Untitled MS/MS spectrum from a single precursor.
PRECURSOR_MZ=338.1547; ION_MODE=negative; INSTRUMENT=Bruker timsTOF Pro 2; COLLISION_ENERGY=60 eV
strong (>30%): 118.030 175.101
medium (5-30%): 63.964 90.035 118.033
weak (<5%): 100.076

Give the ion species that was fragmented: [M-H]-
State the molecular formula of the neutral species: C16H25N3O3S
Give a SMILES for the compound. CN1CCN(S(=O)(=O)c2cccc(NC(=O)C(C)(C)C)c2)CC1
Known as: 2,2-dimethyl-N-{3-[(4-methylpiperazin-1-yl)sulfonyl]phenyl}propanamide
